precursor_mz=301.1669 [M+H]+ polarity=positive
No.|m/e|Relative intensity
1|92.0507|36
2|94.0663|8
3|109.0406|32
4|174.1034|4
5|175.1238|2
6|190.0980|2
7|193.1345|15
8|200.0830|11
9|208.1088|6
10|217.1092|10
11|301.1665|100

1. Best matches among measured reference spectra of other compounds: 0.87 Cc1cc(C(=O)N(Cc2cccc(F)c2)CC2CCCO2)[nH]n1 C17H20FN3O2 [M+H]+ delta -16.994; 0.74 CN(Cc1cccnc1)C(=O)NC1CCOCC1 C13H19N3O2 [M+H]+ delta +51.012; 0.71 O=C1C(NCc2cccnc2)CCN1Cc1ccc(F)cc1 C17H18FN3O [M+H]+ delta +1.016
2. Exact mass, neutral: 300.1586
3. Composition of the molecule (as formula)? C16H20N4O2
4. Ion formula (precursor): C16H21N4O2+
5. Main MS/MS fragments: 193.1345 C11H17N2O+, 109.0406 C5H5N2O+, 92.0507 C6H6N+
6. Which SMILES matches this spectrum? Cc1cc(C(=O)N(Cc2cccnc2)CC2CCCO2)[nH]n1
7. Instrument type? Bruker timsTOF Pro 2
8. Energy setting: 20/40/60 eV combined
9. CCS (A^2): 174.7
